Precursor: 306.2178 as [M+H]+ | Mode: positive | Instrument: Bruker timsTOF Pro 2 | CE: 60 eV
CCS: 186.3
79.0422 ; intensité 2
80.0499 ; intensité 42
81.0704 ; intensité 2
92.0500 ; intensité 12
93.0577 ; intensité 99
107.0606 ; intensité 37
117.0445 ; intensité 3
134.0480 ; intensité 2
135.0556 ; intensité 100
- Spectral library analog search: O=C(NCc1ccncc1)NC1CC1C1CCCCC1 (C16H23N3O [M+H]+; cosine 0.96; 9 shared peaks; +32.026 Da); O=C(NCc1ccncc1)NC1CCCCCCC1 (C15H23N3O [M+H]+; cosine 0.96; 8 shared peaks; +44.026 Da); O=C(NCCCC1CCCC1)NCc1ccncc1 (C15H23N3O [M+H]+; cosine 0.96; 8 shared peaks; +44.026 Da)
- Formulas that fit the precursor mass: C17H27N3O2 (+0.6 ppm), C10H24FN9O (+5.7 ppm), C15H26F3N3 (+8.7 ppm), C13H23N9 (+9.4 ppm); 9 CHNOPSFCl formulas within 10 ppm
- Identify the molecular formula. C17H27N3O2
- Putative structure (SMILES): CC(C)(C)C1OCCCC1CNC(=O)NCc1ccncc1
